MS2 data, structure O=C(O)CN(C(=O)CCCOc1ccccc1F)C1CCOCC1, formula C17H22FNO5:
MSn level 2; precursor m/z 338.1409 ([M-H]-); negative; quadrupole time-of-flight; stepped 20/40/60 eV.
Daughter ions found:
major (30-100%): 111.025 [C6H4FO-] / 158.082 [C7H12NO3-] / 338.142 [C17H21FNO5-]
moderate (5-30%): 226.109 [C11H16NO4-]
minor (0-5%): 91.019 [C6H3O-]
